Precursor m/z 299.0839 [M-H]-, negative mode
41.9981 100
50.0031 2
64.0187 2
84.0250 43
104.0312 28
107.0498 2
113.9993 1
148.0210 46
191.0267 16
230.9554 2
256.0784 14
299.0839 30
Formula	C13H14F2N2O4
Precursor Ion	C13H13F2N2O4-
Diagnostic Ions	41.9981 = cyanate
Smiles	NC(=O)C(F)(F)C1(O)CN(C(=O)OCc2ccccc2)C1
Instrument	Orbitrap ID-X
Collision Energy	NCE 15
